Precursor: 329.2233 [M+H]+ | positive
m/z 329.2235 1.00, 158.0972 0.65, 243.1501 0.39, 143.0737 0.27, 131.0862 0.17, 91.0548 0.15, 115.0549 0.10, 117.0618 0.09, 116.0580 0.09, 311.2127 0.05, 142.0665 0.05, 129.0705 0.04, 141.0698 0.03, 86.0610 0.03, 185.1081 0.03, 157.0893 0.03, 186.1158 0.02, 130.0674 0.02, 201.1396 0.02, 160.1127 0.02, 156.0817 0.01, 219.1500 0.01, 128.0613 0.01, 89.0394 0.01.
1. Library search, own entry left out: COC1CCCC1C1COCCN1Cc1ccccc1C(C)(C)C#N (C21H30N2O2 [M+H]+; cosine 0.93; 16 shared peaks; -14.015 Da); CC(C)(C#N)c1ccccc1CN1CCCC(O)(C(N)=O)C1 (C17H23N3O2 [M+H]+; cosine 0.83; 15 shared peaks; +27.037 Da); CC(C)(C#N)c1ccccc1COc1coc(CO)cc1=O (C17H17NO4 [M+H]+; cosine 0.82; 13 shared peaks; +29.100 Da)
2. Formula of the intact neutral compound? C20H28N2O2
3. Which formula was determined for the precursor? C20H29N2O2+
4. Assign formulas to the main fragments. 243.1501 C15H19N2O+, 158.0972 C11H12N+, 143.0737 C10H9N+
5. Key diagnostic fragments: 91.0548 = benzyl/tropylium
6. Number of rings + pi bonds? 8
7. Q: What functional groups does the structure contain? alcohol; tertiary amine; nitrile; benzene ring; morpholine
8. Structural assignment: C1(O)CCCC1C1COCCN1Cc1ccccc1C(C)(C)C#N
9. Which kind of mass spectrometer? Bruker timsTOF Pro 2
10. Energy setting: stepped 20/40/60 eV
11. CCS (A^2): 176.1
